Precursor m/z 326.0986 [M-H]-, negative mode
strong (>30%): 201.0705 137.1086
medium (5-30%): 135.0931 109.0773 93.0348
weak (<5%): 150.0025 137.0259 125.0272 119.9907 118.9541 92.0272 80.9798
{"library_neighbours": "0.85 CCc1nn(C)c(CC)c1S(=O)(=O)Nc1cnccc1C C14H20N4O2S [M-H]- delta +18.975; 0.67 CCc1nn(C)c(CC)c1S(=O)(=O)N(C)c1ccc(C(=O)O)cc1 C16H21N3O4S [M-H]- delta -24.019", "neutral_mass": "327.1053", "candidate_formulas": "C16H22ClNO2S (-0.3 ppm), C11H19F2N3O4S (-1.7 ppm), C14H18FN3O3S (+1.8 ppm), C9H19ClFN7OS (+4.4 ppm), C14H13N7O3 (-6.5 ppm); 56 CHNOPSFCl formulas within 10 ppm", "formula": "C14H18FN3O3S", "groups": "phenol; aniline nitrogen; sulfonamide; benzene ring; pyrazole; aryl fluoride", "smiles": "CCc1nn(C)c(CC)c1S(=O)(=O)Nc1cc(F)ccc1O", "name": "3,5-diethyl-N-(5-fluoro-2-hydroxyphenyl)-1-methyl-1H-pyrazole-4-sulfonamide", "instrument": "Bruker timsTOF Pro 2", "collision_energy": "40 eV", "ccs": "169.6"}
